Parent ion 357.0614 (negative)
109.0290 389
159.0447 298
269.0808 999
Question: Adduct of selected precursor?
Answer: [M-H]-
Question: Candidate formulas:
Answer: C18H14O8 (-0.5 ppm), C13H23ClO5S2 (+3.2 ppm), C17H12F2N4OS (-3.7 ppm); 71 CHNOPSFCl formulas within 5 ppm
Question: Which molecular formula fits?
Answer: C18H14O8
Question: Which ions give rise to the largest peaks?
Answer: 269.0808 C16H13O4-; 159.0447 C10H7O2-; 109.0290 C6H5O2-
Question: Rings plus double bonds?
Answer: 12
Question: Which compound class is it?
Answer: Phenylpropanoids and polyketides / Stilbenes
Question: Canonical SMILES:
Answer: O=C(O)C=Cc1ccc(O)c(O)c1C(=Cc1ccc(O)c(O)c1)C(=O)O
Question: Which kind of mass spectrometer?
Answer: Orbitrap ID-X
Question: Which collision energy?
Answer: NCE 15
